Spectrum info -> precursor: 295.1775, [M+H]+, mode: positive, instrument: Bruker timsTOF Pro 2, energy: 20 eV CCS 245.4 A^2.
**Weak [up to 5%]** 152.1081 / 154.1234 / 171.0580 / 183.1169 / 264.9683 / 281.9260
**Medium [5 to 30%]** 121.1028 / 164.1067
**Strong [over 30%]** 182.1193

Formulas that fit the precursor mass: C14H22N4O3 (+3.5 ppm), C12H24F2N4S (+4.2 ppm), C12H19FN8 (-4.9 ppm); 14 CHNOPSFCl formulas within 10 ppm. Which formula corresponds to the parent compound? C14H22N4O3. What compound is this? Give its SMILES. C1CC(C2CCN(C(=O)NCc3nonc3C)C2)CCO1. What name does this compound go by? N-[(4-methyl-1,2,5-oxadiazol-3-yl)methyl]-3-(oxan-4-yl)pyrrolidine-1-carboxamide.
